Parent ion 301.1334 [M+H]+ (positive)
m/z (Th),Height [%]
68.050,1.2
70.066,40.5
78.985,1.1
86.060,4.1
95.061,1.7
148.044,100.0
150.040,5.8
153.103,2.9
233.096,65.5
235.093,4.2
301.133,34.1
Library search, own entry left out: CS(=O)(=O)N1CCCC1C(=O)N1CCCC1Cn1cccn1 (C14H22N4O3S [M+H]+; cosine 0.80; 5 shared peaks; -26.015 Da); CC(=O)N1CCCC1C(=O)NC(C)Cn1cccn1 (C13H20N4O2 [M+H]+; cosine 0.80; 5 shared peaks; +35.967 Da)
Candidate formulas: C12H20N4O3S (+1.7 ppm), C13H13FN8 (+4.7 ppm), C9H19ClF2N6O (-5.2 ppm), C19H21ClO (-6.6 ppm); 37 CHNOPSFCl formulas within 10 ppm
State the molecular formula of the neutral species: C12H20N4O3S
Write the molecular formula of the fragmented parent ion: C12H21N4O3S+
Product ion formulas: 233.096 C9H17N2O3S+; 148.044 C5H10NO2S+; 86.060 C4H8NO+; 70.066 C4H8N+
Fingerprint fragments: 70.066 = pyrrolinium (proline/pyrrolidine immonium)
Structural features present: amide, sulfonamide, pyrrolidine, pyrazole
Annotation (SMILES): CC(Cn1cccn1)NC(=O)C1CCCN1S(C)(=O)=O
Name: 1-methanesulfonyl-N-[1-(1H-pyrazol-1-yl)propan-2-yl]pyrrolidine-2-carboxamide
Instrument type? Bruker timsTOF Pro 2
Energy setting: 20/40/60 eV combined
Collision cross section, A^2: 161.0
